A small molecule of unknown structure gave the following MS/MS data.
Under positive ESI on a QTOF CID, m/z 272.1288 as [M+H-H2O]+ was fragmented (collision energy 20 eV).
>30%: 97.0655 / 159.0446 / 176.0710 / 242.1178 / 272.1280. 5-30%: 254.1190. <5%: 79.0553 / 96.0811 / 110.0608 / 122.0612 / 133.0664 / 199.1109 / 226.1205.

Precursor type [M+H-H2O]+; M(neutral) = 272.1288 + 17.0033 = 289.1321 Da.
22 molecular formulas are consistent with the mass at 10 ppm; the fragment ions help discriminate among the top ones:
C9H19N7O2S 0.0 ppm, 99%
C7H21FN5O4P +2.0 ppm, 99%
C16H19NO4 +2.4 ppm, 100%
C11H20ClN5O2 +5.3 ppm, 100%
C9H16FN7O3 +7.7 ppm, 100%
Result: C16H19NO4 (+2.4 ppm, RDBE 8). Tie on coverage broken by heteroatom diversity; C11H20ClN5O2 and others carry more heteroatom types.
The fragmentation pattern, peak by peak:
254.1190 C16H16NO2+, loss of water (H2O)
242.1178 C15H16NO2+, loss of formaldehyde (CH2O)
176.0710 C10H10NO2+, loss of C6H8O
159.0446 C10H7O2+, loss of C6H11NO
97.0655 C6H9O+, loss of C10H9NO2
Conclusion: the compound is C(NC(=O)c1cc2cc(C)ccc2o1)C1(O)CCOCC1, formula C16H19NO4.
